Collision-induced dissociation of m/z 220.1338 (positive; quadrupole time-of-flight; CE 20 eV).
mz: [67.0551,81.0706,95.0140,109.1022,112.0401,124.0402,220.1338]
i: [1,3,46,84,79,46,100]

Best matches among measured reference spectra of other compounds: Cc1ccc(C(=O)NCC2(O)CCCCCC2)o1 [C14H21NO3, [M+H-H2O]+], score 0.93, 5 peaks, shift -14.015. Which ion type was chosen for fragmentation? [M+H-CH3OH]+. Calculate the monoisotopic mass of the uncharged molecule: 251.1521. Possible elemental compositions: C7H21N7OS (-0.4 ppm), C14H21NO3 (+2.4 ppm), C12H18FN5 (-7.5 ppm); 8 CHNOPSFCl formulas within 10 ppm. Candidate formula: C14H21NO3. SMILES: COC1(CNC(=O)c2ccco2)CCC(C)CC1.
